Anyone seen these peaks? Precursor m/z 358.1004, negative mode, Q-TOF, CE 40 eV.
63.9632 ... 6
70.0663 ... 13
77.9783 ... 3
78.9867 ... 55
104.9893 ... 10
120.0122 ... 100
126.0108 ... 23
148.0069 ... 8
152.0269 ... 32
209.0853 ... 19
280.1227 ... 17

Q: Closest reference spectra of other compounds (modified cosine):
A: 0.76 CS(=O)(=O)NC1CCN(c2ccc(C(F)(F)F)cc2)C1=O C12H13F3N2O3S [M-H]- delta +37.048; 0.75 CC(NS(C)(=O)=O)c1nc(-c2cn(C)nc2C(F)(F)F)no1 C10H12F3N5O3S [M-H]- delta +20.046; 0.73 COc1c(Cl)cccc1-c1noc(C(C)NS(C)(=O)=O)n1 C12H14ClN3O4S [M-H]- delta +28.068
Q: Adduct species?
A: [M-H]-
Q: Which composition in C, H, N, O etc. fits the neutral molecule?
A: C15H22ClN3O3S
Q: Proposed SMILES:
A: CC(NS(C)(=O)=O)C(=O)N1CCCN(c2ccccc2Cl)CC1
